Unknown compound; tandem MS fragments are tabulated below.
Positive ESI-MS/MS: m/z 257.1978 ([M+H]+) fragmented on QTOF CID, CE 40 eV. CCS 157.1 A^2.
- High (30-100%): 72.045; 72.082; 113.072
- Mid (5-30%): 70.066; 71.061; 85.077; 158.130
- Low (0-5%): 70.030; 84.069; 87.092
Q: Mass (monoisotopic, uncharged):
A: 256.1899
Q: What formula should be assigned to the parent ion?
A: C12H25N4O2+
Q: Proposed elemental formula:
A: C12H24N4O2
Q: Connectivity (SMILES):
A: CC(C)C(N)C(=O)N1CCN(C(=O)N(C)C)CC1
